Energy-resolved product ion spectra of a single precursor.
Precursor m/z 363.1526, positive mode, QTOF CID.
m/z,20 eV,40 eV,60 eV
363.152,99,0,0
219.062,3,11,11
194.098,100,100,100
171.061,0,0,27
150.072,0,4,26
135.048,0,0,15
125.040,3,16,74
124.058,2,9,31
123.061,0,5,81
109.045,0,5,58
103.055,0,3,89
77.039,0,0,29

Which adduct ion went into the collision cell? [M+H]+. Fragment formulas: 194.098 C11H13FNO+, 150.072 C9H9FN+, 135.048 C8H6FN+, 125.040 C7H6FO+, 109.045 C7H6F+, 77.039 C6H5+. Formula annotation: C19H20F2N2O3. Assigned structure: C(=O)(NCc1ccc(O)c(F)c1)C(c1ccccc1F)N1CCOCC1.
